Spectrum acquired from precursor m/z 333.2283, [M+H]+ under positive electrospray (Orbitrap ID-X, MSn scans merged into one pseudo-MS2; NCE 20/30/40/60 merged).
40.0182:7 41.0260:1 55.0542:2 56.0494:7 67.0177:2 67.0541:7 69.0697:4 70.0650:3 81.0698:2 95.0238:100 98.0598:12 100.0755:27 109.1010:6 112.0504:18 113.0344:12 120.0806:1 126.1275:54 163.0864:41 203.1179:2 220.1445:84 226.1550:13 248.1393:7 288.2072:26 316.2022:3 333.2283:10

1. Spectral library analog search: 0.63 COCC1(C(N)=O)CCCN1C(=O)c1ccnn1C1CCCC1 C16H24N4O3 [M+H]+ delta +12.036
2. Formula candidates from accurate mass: C18H28N4O2 (-0.6 ppm), C18H36OS2 (+0.8 ppm), C11H28N10S (-2.7 ppm), C13H28F4N4O (+3.3 ppm), C17H32O6 (+3.4 ppm); 8 CHNOPSFCl formulas within 5 ppm
3. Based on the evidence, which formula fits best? C18H28N4O2
4. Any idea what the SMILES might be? CC1(C)CCC(NC(=O)c2ccnn2C2CCCC2)(C(N)=O)CC1
